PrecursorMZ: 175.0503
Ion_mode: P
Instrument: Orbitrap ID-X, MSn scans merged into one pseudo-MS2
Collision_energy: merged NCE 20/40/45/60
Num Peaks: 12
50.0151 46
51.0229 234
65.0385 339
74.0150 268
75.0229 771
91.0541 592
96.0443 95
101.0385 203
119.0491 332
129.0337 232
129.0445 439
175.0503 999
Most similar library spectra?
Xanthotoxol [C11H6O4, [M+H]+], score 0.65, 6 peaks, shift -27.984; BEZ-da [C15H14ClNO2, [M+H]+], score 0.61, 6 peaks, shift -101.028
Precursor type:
[M+H]+
Calculate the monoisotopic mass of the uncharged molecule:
174.0429
Possible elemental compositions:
C9H6N2O2 (+0.6 ppm), C6H10ClF3 (+4.1 ppm), C4H9F3N2S (-4.8 ppm)
Which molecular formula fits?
C9H6N2O2
Identify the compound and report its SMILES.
O=C(O)c1cc2ccccc2nn1
So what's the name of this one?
cinnoline-3-carboxylic acid
